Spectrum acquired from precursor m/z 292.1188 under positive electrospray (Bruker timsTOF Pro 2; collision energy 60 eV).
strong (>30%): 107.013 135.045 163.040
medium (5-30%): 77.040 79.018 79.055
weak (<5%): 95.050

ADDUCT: [M+H]+
CANDIDATE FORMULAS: C8H17N7O3S (+0.6 ppm), C12H18FNO6 (-1.0 ppm), C15H17NO5 (+2.9 ppm), C6H16F3N7OS (+9.0 ppm); 29 CHNOPSFCl formulas within 10 ppm
FORMULA: C15H17NO5
FRAGMENTS: 163.040 C9H7O3+; 135.045 C8H7O2+; 107.013 C6H3O2+
DIAGNOSTIC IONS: 77.040 = phenyl
SMILES: O=C(NC1CCCC1C(=O)O)c1ccc2c(c1)OCCO2
